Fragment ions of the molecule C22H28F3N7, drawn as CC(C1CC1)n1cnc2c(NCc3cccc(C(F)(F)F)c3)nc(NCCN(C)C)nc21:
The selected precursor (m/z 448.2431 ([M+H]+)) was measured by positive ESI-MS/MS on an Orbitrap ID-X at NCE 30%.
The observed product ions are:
>30%: 72.081 [C4H10N+] / 335.123 [C15H14F3N6+] / 403.186 [C20H22F3N6+]
5-30%: 448.243 [C22H29F3N7+]
<5%: 69.070 [C5H9+] / 380.180 [C17H21F3N7+]
